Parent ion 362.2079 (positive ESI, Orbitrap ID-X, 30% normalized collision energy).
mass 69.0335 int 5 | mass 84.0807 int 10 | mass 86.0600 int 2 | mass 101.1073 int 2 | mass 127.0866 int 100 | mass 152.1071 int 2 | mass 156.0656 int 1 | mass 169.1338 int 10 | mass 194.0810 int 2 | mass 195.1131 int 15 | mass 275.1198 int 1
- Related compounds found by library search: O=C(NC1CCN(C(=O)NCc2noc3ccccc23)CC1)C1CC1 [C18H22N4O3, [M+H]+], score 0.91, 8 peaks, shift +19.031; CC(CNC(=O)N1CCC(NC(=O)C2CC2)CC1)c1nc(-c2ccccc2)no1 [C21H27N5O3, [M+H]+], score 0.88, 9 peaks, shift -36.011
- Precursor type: [M+H]+
- Calc. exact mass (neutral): 361.2002
- Candidate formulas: C11H29ClFN7O3 (+0.5 ppm), C19H27N3O4 (+1.3 ppm), C13H28N7O3P (+4.2 ppm), C17H32FN3S2 (-4.3 ppm); 19 CHNOPSFCl formulas within 5 ppm
- Molecular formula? C19H27N3O4
- State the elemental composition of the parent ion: C19H28N3O4+
- Deduced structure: CCOc1cc(NC(=O)N2CCC(NC(=O)C3CC3)CC2)ccc1OC
